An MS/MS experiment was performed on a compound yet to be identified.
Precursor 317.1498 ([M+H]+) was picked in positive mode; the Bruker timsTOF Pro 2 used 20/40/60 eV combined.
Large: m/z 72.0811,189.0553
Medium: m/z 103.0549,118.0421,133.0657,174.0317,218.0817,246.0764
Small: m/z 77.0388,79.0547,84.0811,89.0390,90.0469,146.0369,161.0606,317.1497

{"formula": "C17H20N2O4", "groups": "amide; methoxy; benzene ring; pyrrolidine; furan", "smiles": "c1ccc(OC)c2oc(C(=O)NCC(=O)N3CCCC3)c(C)c12"}
